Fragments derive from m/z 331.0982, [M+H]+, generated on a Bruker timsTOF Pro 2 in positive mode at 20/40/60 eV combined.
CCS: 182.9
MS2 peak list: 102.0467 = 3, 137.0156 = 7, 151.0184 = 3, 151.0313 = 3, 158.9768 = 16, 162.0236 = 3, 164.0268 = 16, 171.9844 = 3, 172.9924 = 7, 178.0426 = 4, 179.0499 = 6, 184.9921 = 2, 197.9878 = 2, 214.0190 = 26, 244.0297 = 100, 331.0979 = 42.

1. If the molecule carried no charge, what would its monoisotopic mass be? 330.0902
2. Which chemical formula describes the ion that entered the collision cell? C15H21Cl2N2O2+
3. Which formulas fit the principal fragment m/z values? 244.0297 C11H12Cl2NO+, 214.0190 C10H10Cl2N+, 172.9924 C8H7Cl2+, 164.0268 C9H7ClN+, 158.9768 C7H5Cl2+
4. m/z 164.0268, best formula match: C9H7ClN+
5. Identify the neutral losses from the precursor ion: C4H9NO (morpholine) to 244.0297
6. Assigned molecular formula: C15H20Cl2N2O2
7. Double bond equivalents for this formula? 6
8. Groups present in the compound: amide; tertiary amine; benzene ring; morpholine; aryl chloride
9. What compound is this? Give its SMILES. CCNC(=O)CCN1CCOC(c2ccc(Cl)c(Cl)c2)C1
